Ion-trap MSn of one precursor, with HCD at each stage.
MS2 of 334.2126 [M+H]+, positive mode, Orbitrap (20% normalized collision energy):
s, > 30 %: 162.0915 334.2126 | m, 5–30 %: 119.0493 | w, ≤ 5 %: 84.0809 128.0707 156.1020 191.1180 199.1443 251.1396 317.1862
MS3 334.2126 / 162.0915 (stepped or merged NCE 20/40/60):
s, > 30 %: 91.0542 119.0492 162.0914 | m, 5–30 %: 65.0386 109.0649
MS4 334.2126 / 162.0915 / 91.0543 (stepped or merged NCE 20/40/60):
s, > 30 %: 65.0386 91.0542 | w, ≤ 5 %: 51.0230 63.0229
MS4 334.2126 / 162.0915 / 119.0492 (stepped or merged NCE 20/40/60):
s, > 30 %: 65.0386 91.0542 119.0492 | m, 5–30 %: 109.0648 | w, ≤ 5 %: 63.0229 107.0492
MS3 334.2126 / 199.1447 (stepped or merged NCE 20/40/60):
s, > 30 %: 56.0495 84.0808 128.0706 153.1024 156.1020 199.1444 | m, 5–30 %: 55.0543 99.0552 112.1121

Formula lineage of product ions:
C18H28N3O3+, minus C8H16N2O2 gives C10H12NO+, minus C3H5NO gives C7H7+
C18H28N3O3+, minus C8H16N2O2 gives C10H12NO+, minus C2H5N gives C8H7O+
C18H28N3O3+, minus C8H9NO gives C10H19N2O2+
Question: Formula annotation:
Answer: C18H27N3O3
Question: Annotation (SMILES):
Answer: CCOC(=O)N1CCC(NCCNC(=O)c2ccccc2C)CC1
